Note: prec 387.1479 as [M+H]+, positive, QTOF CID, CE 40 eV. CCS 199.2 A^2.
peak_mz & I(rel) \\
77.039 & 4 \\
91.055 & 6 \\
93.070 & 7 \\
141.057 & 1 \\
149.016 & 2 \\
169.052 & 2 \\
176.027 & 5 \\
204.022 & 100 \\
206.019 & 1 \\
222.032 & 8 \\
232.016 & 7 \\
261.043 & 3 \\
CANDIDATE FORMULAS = C21H23ClN2O3 (+2.3 ppm), C12H22N10OS2 (-3.4 ppm), C15H28Cl2N2O5 (+8.0 ppm), C14H28ClN2O6P (+8.5 ppm); 121 CHNOPSFCl formulas within 10 ppm
FORMULA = C21H23ClN2O3
FRAGMENTS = 232.016 C12H7ClNO2+; 204.022 C11H7ClNO+; 176.027 C10H7ClN+; 93.070 C7H9+; 91.055 C7H7+
RDBE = 11
SMILES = CCOC1CC2(CCN(C(=O)c3cccc(Oc4ccc(Cl)cc4)n3)C2)C1
NAME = 6-[6-(4-chlorophenoxy)pyridine-2-carbonyl]-2-ethoxy-6-azaspiro[3.4]octane
